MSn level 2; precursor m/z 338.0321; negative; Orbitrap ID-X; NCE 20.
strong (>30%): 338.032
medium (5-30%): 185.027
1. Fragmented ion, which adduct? [M-H]-
2. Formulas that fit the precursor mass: C14H10FNO8 (+1.0 ppm), C11H15Cl2N3O5 (+1.5 ppm), C15H9ClF3N3O (+2.2 ppm), C13H8F3N5OS (-2.3 ppm), C9H19ClFNO5S2 (+4.9 ppm); 54 CHNOPSFCl formulas within 5 ppm
3. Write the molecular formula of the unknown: C13H8F3N5OS
4. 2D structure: O=C(Nc1nc(-c2ccc(F)cc2)ns1)c1ccn(C(F)F)n1
